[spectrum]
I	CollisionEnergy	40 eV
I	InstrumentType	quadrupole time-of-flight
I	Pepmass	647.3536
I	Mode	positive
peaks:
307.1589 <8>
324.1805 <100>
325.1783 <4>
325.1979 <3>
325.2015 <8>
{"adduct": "[2M+H]+", "formula": "C18H21N5O", "fragments": "324.1805 C18H22N5O+", "groups": "amide, benzene ring, pyrazole", "smiles": "CCCc1cc(C(=O)Nc2c(C)nn(-c3ccccc3)c2C)[nH]n1", "name": "N-(3,5-dimethyl-1-phenyl-1H-pyrazol-4-yl)-3-propyl-1H-pyrazole-5-carboxamide"}
